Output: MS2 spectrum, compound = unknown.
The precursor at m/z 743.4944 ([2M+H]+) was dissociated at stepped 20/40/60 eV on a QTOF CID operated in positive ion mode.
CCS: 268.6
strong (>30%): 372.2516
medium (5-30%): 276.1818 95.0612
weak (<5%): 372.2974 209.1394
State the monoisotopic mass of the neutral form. 371.2434. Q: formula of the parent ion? C38H59N14O2+. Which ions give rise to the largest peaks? 372.2516 C19H30N7O+; 276.1818 C14H22N5O+; 95.0612 C5H7N2+. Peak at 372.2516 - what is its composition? C19H30N7O+. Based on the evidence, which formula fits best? C19H29N7O. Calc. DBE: 9. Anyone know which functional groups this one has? amide; primary amine; pyrrolidine; pyrazole; pyrimidine. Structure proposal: NC1CCN(c2nc(C(=O)N(Cc3cnn(C)c3)C(C)C)nc(C)c2C)C1.
